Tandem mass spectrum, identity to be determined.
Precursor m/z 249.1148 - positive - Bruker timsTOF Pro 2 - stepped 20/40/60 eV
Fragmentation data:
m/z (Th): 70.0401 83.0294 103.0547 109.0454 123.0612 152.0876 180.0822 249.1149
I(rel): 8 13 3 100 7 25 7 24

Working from [M+H]+: M = 249.1148 - 1.0073 = 248.1075 Da.
formula_candidates=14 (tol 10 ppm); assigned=C12H13FN4O; error=+0.7 ppm; rdbe=8
Annotated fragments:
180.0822 C10H11FNO+, loss of C2H3N3
152.0876 C9H11FN+, loss of C3H3N3O
109.0454 C7H6F+, loss of C5H8N4O; fluorobenzyl
70.0401 C2H4N3+, loss of C10H10FNO
Fragments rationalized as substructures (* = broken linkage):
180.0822 *C(C)C(=O)NCc1ccccc1F
109.0454 *Cc1ccccc1F
70.0401 *n1cncn1
Everything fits CC(C(=O)NCc1ccccc1F)n1cncn1, a C12H13FN4O molecule.
